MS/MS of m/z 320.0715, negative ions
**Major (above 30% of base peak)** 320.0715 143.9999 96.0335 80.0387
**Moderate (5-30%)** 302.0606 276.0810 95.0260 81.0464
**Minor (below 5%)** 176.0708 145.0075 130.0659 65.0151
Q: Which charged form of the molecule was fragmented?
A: [M-H]-
Q: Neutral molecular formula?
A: C14H15N3O4S
Q: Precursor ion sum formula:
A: C14H14N3O4S-
Q: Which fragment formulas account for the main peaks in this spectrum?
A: 302.0606 C14H12N3O3S-, 276.0810 C13H14N3O2S-, 145.0075 C4H5N2O2S-, 143.9999 C4H4N2O2S-, 81.0464 C4H5N2-, 80.0387 C4H4N2-, 65.0151 C3HN2-
Q: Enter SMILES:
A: Cc1ncc(S(=O)(=O)N2CC(CC(=O)O)c3ccccc32)[nH]1
Q: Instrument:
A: Bruker timsTOF Pro 2
Q: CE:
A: 20/40/60 eV combined
Q: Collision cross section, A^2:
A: 163.8
